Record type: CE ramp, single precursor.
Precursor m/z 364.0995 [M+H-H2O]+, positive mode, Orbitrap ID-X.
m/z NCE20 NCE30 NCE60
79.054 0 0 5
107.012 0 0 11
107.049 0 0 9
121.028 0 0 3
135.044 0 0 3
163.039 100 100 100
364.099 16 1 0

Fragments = 163.039 C9H7O3+; 107.012 C6H3O2+
Formula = C21H19NO4S
Smiles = c1ccc2c(c1C(=O)NCC(O)c1ccc(-c3cccs3)cc1)OCCO2
